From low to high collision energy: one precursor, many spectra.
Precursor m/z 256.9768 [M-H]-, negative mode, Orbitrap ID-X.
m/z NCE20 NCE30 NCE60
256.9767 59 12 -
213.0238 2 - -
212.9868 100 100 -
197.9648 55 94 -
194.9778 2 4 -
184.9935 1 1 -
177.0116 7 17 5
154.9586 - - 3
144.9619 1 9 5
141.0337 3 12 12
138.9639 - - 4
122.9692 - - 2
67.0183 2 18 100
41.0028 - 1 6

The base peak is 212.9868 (C10H7Cl2O-) when the collision energy is low and 67.0183 (C4H3O-) when it is high.
Fragments: 212.9868 C10H7Cl2O-; 197.9648 C9H4Cl2O-; 177.0116 C10H6ClO-; 141.0337 C10H5O-; 67.0183 C4H3O-
Formula: C11H8Cl2O3
Smiles: O=C(O)C1CC1C(=O)c1ccc(Cl)c(Cl)c1
